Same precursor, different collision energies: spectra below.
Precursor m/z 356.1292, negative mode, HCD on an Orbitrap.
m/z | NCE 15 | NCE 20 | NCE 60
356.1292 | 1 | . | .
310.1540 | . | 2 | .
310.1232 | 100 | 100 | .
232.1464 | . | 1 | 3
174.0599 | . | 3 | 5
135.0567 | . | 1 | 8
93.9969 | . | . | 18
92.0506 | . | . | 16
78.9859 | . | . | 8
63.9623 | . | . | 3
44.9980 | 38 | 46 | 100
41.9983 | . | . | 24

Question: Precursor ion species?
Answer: [M+HCOO]-
Question: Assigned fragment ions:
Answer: 310.1232 C14H20N3O3S-; 93.9969 CH4NO2S-; 92.0506 C6H6N-; 41.9983 CNO-
Question: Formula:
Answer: C14H21N3O3S
Question: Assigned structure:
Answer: Cc1ncccc1C(=O)NCC1CCN(S(C)(=O)=O)CC1
